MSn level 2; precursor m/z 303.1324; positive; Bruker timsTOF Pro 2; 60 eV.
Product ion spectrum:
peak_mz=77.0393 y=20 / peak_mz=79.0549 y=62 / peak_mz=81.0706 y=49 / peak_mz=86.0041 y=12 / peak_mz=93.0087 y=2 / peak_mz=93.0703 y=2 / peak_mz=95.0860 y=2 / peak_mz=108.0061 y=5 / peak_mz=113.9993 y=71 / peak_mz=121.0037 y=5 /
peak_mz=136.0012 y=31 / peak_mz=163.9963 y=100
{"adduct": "[M+H]+", "formula": "C14H17F3N2O2", "smiles": "O=C(NCC1(C2CCC2)CCC1)c1ncoc1C(F)(F)F"}
